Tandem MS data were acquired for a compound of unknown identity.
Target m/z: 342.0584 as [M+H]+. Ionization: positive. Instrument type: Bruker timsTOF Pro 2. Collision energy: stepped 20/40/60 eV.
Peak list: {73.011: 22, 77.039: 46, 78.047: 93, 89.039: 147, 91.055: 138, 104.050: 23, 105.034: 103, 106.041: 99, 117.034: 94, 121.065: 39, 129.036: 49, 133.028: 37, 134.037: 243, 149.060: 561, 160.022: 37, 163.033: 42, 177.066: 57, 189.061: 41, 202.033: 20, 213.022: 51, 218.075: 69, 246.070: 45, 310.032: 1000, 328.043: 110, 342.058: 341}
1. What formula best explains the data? C13H15N3O4S2
2. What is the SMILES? CCc1nnc(NS(=O)(=O)c2ccc(C)c(C(=O)OC)c2)s1
3. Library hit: methyl 5-[(5-ethyl-1,3,4-thiadiazol-2-yl)sulfamoyl]-2-methylbenzoate
